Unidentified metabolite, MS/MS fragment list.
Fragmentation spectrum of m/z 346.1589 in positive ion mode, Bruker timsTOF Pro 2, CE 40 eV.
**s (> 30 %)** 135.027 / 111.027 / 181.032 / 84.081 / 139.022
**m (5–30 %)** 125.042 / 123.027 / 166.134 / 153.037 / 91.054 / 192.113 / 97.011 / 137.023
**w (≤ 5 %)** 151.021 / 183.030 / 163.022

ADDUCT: [M+H]+
NEUTRAL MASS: 345.1511
PRECURSOR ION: C18H24N3O2S+
FRAGMENTS: 181.032 C9H9O2S+; 166.134 C9H16N3+; 139.022 C7H7OS+; 135.027 C8H7S+; 125.042 C7H9S+; 123.027 C7H7S+; 111.027 C6H7S+; 84.081 C5H10N+
DIAGNOSTIC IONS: 84.081 = tetrahydropyridinium (piperidine type)
FORMULA: C18H23N3O2S
RDBE: 9
GROUPS: amide; piperidine; thiophene; pyrazole
SMILES: O1CCc2ccsc2C1CC(=O)N1CCCC(n2cc(C)cn2)C1
